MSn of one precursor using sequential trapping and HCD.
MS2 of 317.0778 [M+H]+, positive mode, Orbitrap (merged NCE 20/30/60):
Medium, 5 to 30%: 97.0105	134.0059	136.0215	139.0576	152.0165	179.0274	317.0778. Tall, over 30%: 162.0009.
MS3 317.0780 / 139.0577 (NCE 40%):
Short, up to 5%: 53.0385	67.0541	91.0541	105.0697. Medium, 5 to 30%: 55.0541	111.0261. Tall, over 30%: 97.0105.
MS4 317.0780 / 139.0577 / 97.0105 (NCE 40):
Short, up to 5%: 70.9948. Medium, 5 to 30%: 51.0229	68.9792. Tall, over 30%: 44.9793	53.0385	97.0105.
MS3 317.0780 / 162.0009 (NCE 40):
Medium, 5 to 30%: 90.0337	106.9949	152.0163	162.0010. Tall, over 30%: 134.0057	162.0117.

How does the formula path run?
C16H17N2OS2+, minus C8H6N2OS gives C8H11S+, minus C3H6 gives C5H5S+
C16H17N2OS2+, minus C8H13NS gives C8H4NOS+
1. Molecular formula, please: C16H16N2OS2
2. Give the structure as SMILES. CC(C)(CNC(=O)c1ccc2ncsc2c1)c1ccsc1
